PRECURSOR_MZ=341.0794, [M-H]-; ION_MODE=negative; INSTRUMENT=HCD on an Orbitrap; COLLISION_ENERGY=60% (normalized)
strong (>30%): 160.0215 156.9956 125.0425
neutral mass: 342.0861
precursor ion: C18H17N2OS2-
fragments: 125.0425 C7H9S-
formula: C18H18N2OS2
rdbe: 11
groups: amide; pyridine; thiophene
smiles: Cc1ccsc1CCC(=O)NCc1ccnc(-c2ccsc2)c1
